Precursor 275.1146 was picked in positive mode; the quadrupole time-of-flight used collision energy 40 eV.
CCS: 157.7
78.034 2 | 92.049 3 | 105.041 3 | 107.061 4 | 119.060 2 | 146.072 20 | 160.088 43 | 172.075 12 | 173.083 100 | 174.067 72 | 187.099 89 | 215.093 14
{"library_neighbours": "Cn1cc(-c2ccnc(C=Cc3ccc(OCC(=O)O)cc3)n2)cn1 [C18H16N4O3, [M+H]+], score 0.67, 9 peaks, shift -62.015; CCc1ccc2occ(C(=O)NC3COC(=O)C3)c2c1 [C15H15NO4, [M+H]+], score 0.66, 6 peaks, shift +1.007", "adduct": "[M+H-H2O]+", "neutral_mass": "292.1172", "candidate_formulas": "C8H19F3N4O2S (-0.7 ppm), C13H22ClFN2S (+0.9 ppm), C13H16N4O4 (+2.5 ppm), C8H16F4N4O3 (+7.0 ppm), C13H17ClN6 (-8.3 ppm); 27 CHNOPSFCl formulas within 10 ppm", "formula": "C13H16N4O4", "smiles": "COC(=O)C(CO)NC(=O)c1cnn2c(C)cc(C)nc12"}
